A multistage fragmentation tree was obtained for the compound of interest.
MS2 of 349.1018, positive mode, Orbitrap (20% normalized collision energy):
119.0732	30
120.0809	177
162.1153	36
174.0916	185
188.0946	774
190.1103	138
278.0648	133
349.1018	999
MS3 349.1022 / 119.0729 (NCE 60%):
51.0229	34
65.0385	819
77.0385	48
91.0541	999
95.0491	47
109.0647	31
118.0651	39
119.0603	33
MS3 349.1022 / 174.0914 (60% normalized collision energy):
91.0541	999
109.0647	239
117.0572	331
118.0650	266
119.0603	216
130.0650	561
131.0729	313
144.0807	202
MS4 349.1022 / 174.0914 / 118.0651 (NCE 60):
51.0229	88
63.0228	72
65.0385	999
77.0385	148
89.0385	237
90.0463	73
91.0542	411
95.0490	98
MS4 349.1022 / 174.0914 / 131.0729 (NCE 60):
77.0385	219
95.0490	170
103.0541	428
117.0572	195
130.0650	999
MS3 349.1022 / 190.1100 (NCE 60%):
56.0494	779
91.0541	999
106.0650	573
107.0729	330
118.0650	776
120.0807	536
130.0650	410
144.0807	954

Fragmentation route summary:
C17H18FN2O3S+, minus C9H9FNO3S gives C8H9N+
C17H18FN2O3S+, minus C6H6FNO2S gives C11H12NO+, minus C3H4O gives C8H8N+
C17H18FN2O3S+, minus C6H6FNO2S gives C11H12NO+, minus C2H3O gives C9H9N+
C17H18FN2O3S+, minus C6H4FO2S gives C11H14N2O+
ADDUCT: [M+H]+
FORMULA: C17H17FN2O3S
SMILES: Cc1ccc(N2CCC(NS(=O)(=O)c3cccc(F)c3)C2=O)cc1
NAME: 3-FLUORO-N-[1-(4-METHYLPHENYL)-2-OXOPYRROLIDIN-3-YL]BENZENE-1-SULFONAMIDE
